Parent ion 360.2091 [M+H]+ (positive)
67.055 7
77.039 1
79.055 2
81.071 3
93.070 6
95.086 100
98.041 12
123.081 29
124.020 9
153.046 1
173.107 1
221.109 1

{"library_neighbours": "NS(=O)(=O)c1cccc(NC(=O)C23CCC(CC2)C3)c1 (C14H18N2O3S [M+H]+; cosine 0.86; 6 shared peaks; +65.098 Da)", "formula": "C20H26FN3O2", "fragments": "124.020 C6H3FNO+; 123.081 C8H11O+; 98.041 C5H5FN+; 95.086 C7H11+; 93.070 C7H9+; 81.071 C6H9+; 67.055 C5H7+", "smiles": "CC1CC(NC(=O)C23CCCCC2C3)CCN1C(=O)c1ccncc1F", "instrument": "Bruker timsTOF Pro 2", "collision_energy": "40 eV", "ccs": "186.6"}
